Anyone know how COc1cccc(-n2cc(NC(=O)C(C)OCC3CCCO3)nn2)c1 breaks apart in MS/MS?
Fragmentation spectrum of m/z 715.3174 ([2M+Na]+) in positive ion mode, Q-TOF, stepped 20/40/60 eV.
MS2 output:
369.154 100 (C17H22N4NaO4+), 341.148 20
Ion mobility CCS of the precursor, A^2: 271.3
